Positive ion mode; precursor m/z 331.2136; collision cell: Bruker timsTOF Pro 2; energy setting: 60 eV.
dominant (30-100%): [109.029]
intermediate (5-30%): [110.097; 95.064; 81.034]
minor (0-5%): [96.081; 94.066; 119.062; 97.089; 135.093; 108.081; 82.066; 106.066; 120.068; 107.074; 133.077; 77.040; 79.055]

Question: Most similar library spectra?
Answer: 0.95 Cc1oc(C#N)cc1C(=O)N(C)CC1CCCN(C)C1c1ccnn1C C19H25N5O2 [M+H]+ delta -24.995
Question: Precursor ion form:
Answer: [M+H]+
Question: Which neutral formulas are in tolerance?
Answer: C15H27FN4O3 (-1.2 ppm), C18H26N4O2 (+2.3 ppm), C17H30O6 (+6.3 ppm), C16H25F3N4 (+9.7 ppm); 20 CHNOPSFCl formulas within 10 ppm
Question: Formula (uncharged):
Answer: C18H26N4O2
Question: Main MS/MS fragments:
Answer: 110.097 C7H12N+; 109.029 C6H5O2+; 81.034 C5H5O+
Question: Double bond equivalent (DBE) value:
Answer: 8
Question: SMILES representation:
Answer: Cc1cc(C(=O)N(C)CC2CCCN(C)C2c2ccnn2C)co1
